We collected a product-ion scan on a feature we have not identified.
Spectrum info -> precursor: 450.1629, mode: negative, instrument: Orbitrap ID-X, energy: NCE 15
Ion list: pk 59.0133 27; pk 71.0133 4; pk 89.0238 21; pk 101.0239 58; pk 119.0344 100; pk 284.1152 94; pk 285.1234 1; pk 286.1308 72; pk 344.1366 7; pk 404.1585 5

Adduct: [M+HCOO]-
Precursor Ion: C19H24N5O8-
Neutral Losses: CH2O2 (formic acid from the adduct) to 404.1585
Formula: C18H23N5O6
Class: Organoheterocyclic compounds > Pteridines and derivatives
Np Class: Alkaloids > Pseudoalkaloids > pteridine alkaloids
Name: Roseoflavin
Smiles: n1c2n(CC(O)C(O)C(O)CO)c3cc(N(C)C)c(C)cc3nc-2c(=O)[nH]c1=O
Reported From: Streptomyces coelicolor, Streptomyces albidoflavus
